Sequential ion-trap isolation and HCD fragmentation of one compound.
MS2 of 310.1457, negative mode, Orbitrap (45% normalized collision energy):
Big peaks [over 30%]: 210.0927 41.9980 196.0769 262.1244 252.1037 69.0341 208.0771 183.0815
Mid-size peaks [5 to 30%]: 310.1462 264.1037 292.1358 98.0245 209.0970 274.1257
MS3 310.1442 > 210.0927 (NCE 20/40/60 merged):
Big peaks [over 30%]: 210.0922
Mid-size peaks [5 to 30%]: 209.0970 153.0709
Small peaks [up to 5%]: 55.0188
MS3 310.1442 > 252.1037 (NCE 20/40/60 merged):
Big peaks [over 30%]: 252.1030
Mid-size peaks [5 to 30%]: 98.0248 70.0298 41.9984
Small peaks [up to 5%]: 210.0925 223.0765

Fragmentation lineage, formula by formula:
C19H20NO3- -(C5H8O2)-> C14H12NO-
C19H20NO3- -(C3H6O)-> C16H14NO2-
Which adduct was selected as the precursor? [M-H]-. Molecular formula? C19H21NO3. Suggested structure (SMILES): c1cccc(-c2ccc(C(=O)NCC3(O)CCOCC3)cc2)c1.
